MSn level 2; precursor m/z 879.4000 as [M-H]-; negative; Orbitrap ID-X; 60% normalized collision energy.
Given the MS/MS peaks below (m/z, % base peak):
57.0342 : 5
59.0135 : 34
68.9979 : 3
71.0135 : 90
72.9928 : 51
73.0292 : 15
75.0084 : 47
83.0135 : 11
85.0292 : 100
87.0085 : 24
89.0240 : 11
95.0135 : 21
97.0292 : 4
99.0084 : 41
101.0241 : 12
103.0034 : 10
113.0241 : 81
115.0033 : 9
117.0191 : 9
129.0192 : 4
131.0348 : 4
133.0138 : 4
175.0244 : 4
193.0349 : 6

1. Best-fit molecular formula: C44H64O18
2. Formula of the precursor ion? C44H63O18-
3. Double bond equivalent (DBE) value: 13
4. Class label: Prenol lipids / Terpene glycosides
5. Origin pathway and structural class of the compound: Terpenoids; Triterpenoids
6. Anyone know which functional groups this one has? carboxylic acid; ester; ketone; alcohol; glycoside
7. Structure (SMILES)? C1(OC2OC(C(=O)O)C(O)C(O)C2OC2OC(C(=O)O)C(O)C(O)C2O)CCC2(C)C(CCC3(C)C2C(=O)C=C2C4CC(C)(C(=O)O)CC(OC(C)=O)C4(C)CCC23C)C1(C)C
8. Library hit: 22-Acetoxyglycyrrhizin
